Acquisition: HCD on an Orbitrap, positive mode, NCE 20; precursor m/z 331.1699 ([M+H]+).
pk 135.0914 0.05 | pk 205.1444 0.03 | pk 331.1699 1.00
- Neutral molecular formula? C16H22N6S
- Functional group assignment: piperazine, pyrrolidine, thiazole, pyrimidine
- Molecular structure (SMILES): Cc1nc(N2CCCC2)cc(N2CCN(c3nccs3)CC2)n1
